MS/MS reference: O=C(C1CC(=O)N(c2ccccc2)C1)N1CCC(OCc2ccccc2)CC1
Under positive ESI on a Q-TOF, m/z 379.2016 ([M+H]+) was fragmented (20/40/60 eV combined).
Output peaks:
Low abundance, ≤ 5 %: 79.054, 84.081 | Less abundant, 5–30 %: 77.039, 118.066, 184.098, 271.145, 274.145 | Abundant, > 30 %: 91.055, 106.066, 196.113, 379.202
Ion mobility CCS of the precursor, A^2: 186.8
